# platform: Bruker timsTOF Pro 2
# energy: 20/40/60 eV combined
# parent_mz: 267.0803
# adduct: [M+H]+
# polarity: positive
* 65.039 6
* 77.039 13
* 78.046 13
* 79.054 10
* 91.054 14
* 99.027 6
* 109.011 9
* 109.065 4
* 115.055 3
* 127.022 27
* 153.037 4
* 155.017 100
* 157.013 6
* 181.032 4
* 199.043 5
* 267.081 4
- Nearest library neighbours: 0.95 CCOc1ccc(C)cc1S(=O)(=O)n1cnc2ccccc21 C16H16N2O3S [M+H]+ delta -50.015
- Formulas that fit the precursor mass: C12H14N2O3S (+1.9 ppm), C15H10F4 (+4.4 ppm), C14H15ClO3 (+7.7 ppm), C12H14F4S (-8.3 ppm), C13H15O4P (+8.4 ppm); 31 CHNOPSFCl formulas within 10 ppm
- Give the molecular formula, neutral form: C12H14N2O3S
- Which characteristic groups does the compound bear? benzene ring, imidazole
- Which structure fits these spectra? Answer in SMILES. CCOc1ccc(C)cc1S(=O)(=O)n1ccnc1
- Exam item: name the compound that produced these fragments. 1-(2-ethoxy-5-methylbenzenesulfonyl)-1H-imidazole
